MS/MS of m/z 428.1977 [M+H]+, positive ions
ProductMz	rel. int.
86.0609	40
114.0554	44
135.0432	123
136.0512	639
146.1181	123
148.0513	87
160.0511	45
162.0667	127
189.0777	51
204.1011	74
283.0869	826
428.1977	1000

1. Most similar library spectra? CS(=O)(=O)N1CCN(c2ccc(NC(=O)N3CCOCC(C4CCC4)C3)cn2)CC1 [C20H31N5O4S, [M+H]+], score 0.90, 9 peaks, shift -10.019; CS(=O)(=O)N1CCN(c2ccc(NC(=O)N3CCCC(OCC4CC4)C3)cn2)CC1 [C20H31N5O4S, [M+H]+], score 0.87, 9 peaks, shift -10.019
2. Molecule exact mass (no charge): 427.1889
3. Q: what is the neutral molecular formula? C18H29N5O5S
4. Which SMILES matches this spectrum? COCCC1COCCN1C(=O)Nc1ccc(N2CCN(S(C)(=O)=O)CC2)nc1
5. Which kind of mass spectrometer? Bruker timsTOF Pro 2
6. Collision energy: 20/40/60 eV combined
7. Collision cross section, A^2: 204.2
